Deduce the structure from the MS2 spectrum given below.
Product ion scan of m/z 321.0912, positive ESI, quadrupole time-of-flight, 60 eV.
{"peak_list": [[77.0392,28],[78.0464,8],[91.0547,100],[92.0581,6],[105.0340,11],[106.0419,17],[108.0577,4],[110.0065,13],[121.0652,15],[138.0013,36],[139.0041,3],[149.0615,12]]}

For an [M+H]+ ion, the uncharged species has mass 321.0912 - 1.0073 = 320.0839 Da.
Within 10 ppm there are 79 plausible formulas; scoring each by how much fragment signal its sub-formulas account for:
C12H17FN2O5S -0.9 ppm, 100%
C10H11F3N6O3 -1.7 ppm, 100%
C15H16N2O4S +2.6 ppm, 100%
C11H15F2N4O3P -3.3 ppm, 100%
Fragments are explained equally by C15H16N2O4S and C10H11F3N6O3; identified formula C15H16N2O4S (+2.6 ppm, RDBE 9).
Here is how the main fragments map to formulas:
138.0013 C6H4NOS+, loss of C9H13NO3
121.0652 C8H9O+, loss of C7H8N2O3S
110.0065 C5H4NS+, loss of C10H13NO4
108.0577 C7H8O+, loss of C8H9N2O3S
106.0419 C7H6O+, loss of C8H11N2O3S
105.0340 C7H5O+, loss of C8H12N2O3S; benzoyl
91.0547 C7H7+, loss of C8H10N2O4S
77.0392 C6H5+, loss of C9H12N2O4S; phenyl
Suggested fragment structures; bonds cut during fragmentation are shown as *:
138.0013 *CCc1nc(C(*)=O)cs1
121.0652 *c1ccc(C)c(OC)c1
110.0065 *CCc1nc(*)cs1
91.0547 *c1ccc(C)c(*)c1
Structure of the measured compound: 2-{2-[(3-methoxy-4-methylphenyl)formamido]ethyl}-1,3-thiazole-4-carboxylic acid, C15H16N2O4S, COc1cc(C(=O)NCCc2nc(C(=O)O)cs2)ccc1C.
